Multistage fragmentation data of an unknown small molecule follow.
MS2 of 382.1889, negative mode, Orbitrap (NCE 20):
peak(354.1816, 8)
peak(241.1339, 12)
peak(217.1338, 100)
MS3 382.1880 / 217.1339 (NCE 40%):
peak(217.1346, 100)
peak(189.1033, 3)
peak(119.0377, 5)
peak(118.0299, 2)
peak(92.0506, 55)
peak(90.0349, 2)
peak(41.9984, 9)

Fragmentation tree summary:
C20H24N5O3-, minus C7H7N3O2 gives C13H17N2O-
adduct: [M-H]-
formula: C20H25N5O3
smiles: O=C(Nc1ccc(C(=O)N2CCCCCC2)cc1)c1cn(C2CCOC2)nn1
